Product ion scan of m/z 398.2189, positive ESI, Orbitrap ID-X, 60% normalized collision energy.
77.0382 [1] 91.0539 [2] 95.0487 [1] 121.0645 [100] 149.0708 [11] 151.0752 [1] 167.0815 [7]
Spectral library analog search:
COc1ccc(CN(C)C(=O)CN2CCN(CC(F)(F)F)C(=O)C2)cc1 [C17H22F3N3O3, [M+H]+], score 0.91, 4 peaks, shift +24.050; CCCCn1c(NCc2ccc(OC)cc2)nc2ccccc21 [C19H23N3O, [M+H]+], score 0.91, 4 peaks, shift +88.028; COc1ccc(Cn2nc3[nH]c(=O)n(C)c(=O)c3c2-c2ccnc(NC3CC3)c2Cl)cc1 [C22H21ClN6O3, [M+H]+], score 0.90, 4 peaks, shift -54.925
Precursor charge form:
[M+H]+
Which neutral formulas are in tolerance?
C21H27N5O3 (+0.6 ppm), C14H33ClN7O2P (-1.4 ppm), C13H31N7O5S (+2.2 ppm); 26 CHNOPSFCl formulas within 5 ppm
Neutral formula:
C21H27N5O3
What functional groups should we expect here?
amide; methoxy; urea; benzene ring; piperazine; pyrazole
Proposed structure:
COc1ccc(CNC(=O)N2CCN(C(=O)c3cc4n(n3)CCCC4)CC2)cc1
